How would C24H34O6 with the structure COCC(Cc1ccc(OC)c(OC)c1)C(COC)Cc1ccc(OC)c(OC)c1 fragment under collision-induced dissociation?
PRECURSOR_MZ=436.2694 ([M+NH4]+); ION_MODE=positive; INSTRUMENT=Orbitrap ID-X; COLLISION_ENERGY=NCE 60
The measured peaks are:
> 30 %: m/z 151.0755
5–30 %: m/z 107.0492 136.0520 163.0755 177.0913
≤ 5 %: m/z 91.0543 108.0571 121.0649 131.0493 135.0441 146.0727 147.0806 150.0677 165.0913 189.0912
